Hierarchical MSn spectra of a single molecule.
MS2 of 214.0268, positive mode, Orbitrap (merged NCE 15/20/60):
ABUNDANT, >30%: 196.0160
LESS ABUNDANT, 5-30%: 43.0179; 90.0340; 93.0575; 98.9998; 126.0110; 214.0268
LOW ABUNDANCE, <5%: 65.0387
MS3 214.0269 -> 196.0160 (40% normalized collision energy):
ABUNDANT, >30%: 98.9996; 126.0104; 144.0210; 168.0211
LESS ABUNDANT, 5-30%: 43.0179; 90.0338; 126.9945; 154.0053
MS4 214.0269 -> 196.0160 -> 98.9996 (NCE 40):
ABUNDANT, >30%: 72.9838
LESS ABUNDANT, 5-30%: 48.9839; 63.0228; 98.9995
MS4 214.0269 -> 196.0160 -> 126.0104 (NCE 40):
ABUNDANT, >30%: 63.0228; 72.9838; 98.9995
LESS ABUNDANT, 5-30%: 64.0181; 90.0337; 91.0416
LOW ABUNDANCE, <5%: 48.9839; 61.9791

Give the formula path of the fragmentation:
C9H9ClNO3+ -(H2O)-> C9H7ClNO2+ -(C3H2O2)-> C6H5ClN+
{"adduct": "[M+H]+", "formula": "C9H8ClNO3", "smiles": "CC(=O)Nc1ccc(Cl)c(C(=O)O)c1", "name": "5-acetamido-2-chlorobenzoic acid"}
